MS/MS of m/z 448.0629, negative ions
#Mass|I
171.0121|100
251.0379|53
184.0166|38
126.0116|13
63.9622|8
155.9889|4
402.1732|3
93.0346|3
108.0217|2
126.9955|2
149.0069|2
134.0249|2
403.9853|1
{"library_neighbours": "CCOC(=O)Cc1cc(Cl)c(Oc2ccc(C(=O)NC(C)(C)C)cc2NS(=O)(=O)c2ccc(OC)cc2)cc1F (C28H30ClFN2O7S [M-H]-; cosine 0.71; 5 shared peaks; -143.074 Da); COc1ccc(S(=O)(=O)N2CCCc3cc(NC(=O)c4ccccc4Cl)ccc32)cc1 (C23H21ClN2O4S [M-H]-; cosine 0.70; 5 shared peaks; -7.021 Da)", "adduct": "[M-H]-", "neutral_mass": "449.0700", "candidate_formulas": "C13H22Cl2FN5O5S (-0.2 ppm), C21H20ClNO6S (+0.4 ppm), C10H20Cl2F3N5O7 (+2.2 ppm); 162 CHNOPSFCl formulas within 5 ppm", "formula": "C21H20ClNO6S", "precursor_ion": "C21H19ClNO6S-", "fragments": "251.0379 C12H11O4S-; 184.0166 C8H7ClNO2-; 171.0121 C7H7O3S-", "groups": "amide; sulfone; methoxy; benzene ring; furan; aryl chloride", "smiles": "COc1ccc(S(=O)(=O)C(CNC(=O)COc2ccc(Cl)cc2)c2ccco2)cc1", "instrument": "Orbitrap ID-X", "collision_energy": "NCE 15/20/60 merged"}
